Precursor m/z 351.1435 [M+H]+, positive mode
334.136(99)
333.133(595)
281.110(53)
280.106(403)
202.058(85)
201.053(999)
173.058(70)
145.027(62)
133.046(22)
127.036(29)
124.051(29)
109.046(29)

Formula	C17H17F3N4O
Neutral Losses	H2O (water) to 333.133
Smiles	Cc1cc(NC(=O)c2ccc(C(C)C(F)(F)F)cc2)nn1CCC#N
Name	N-[1-(2-cyanoethyl)-5-methyl-1H-pyrazol-3-yl]-4-(1,1,1-trifluoropropan-2-yl)benzamide
Instrument	Bruker timsTOF Pro 2
Collision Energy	40 eV
Ccs	188.1
